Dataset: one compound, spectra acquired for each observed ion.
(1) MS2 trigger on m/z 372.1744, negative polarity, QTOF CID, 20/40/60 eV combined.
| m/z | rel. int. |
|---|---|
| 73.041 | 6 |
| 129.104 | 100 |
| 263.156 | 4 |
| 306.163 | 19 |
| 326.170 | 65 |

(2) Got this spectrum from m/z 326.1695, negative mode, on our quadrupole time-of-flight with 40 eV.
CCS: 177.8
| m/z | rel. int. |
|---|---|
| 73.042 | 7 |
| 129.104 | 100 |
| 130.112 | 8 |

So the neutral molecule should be 327.1762 from 372.1744 as [M+HCOO]-, 327.1768 from 326.1695 as [M-H]-.
{"formula": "C16H23F2N3O2", "fragments": "from the [M-H]- precursor, 130.112 C6H14N2O-; 129.104 C6H13N2O-; 73.042 C2H5N2O-", "smiles": "CCC(NC(=O)NCC(=O)NC(C)(C)C)c1cc(F)ccc1F"}
